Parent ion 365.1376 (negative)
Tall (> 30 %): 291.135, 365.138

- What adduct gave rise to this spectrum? [M+Cl]-
- Neutral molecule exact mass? 330.1692
- Formula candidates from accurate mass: C14H28F2O4S (+1.7 ppm), C17H25ClF2N2 (+2.3 ppm), C17H22N4O3 (-3.0 ppm), C10H27N4O6P (+4.2 ppm), C15H21F3N4O (+4.4 ppm); 20 CHNOPSFCl formulas within 5 ppm
- Neutral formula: C17H22N4O3
- Parent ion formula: C17H22ClN4O3-
- SMILES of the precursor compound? COCCOc1cc(CNC(=O)C2CCc3nc[nH]c3C2)ccn1
- MS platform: Orbitrap ID-X
- CE: merged NCE 15/20/60
